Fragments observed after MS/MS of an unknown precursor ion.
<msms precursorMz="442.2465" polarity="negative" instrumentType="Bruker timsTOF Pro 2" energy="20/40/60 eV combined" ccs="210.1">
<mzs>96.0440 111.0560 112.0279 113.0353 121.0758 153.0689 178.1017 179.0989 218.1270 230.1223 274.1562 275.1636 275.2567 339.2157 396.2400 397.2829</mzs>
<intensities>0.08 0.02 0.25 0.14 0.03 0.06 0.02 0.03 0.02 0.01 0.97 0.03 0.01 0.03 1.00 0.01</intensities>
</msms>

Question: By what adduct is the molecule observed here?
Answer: [M+HCOO]-
Question: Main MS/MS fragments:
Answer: 396.2400 C22H30N5O2-, 274.1562 C15H20N3O2-, 113.0353 C4H5N2O2-
Question: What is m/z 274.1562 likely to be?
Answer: C15H20N3O2-
Question: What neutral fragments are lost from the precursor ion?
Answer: CH2O2 (formic acid from the adduct) to 396.2400
Question: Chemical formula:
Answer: C22H31N5O2
Question: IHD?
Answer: 10
Question: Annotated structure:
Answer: CNC(=O)CN(CC(C)N(C)Cc1ccccc1)C(=O)c1nc(C)c(C)nc1C
